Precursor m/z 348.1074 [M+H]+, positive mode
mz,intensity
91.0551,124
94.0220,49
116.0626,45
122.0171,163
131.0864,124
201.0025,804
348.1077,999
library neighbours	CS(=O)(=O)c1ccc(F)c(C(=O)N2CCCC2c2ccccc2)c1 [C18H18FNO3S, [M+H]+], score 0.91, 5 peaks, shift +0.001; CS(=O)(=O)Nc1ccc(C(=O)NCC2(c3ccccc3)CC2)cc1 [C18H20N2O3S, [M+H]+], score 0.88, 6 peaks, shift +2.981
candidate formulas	C11H24ClFN3O2PS (+0.5 ppm), C18H18FNO3S (+2.8 ppm), C11H23Cl2N3O5 (-3.9 ppm), C11H21ClF2N3O3P (+6.9 ppm), C11H15F2N7O2S (+7.3 ppm); 80 CHNOPSFCl formulas within 10 ppm
formula	C18H18FNO3S
fragments	201.0025 C8H6FO3S+; 122.0171 C7H3FO+; 116.0626 C9H8+; 94.0220 C6H3F+
rdbe	10
smiles	CS(=O)(=O)c1ccc(F)c(C(=O)N2CCC(c3ccccc3)C2)c1
name	1-(2-fluoro-5-methanesulfonylbenzoyl)-3-phenylpyrrolidine
instrument	Bruker timsTOF Pro 2
collision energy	stepped 20/40/60 eV
ccs	183.3
